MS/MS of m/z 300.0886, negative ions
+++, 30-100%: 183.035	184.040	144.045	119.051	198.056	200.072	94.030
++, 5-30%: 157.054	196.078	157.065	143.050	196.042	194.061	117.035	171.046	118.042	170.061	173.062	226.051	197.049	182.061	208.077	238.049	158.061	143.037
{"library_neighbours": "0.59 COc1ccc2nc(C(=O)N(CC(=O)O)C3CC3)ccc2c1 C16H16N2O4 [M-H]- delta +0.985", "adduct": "[M-H]-", "formula": "C16H15NO5", "smiles": "C1Cc2cc(C(=O)NCc3cc(C(=O)O)c(C)o3)ccc2O1", "instrument": "Bruker timsTOF Pro 2", "collision_energy": "60 eV", "ccs": "184.7"}
